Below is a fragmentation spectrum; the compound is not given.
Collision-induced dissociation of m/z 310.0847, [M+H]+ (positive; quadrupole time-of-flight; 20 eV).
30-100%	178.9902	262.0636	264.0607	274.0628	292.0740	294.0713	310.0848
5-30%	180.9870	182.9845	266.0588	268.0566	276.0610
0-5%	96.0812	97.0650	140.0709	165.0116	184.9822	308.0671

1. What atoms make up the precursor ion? C15H17ClNO4+
2. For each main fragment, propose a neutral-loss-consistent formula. 292.0740 C15H15ClNO3+, 274.0628 C15H13ClNO2+, 262.0636 C14H13ClNO2+, 178.9902 C9H4ClO2+, 140.0709 C7H10NO2+
3. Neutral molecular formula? C15H16ClNO4
4. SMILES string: O=C(c1oc2ccccc2c1Cl)N1CCCC(O)(CO)C1
